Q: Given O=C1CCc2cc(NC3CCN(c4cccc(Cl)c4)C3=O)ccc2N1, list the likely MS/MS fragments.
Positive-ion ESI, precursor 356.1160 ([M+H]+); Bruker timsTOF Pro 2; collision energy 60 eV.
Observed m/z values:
{106.0657; 13 "C7H8N+" | 107.0732; 35 "C7H9N+" | 119.0608; 12 "C7H7N2+" | 120.0685; 18 "C7H8N2+" | 133.0764; 100 "C8H9N2+" | 134.0840; 81 "C8H10N2+" | 140.0266; 14 "C7H7ClN+" | 162.0791; 76}
CCS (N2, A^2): 194.3
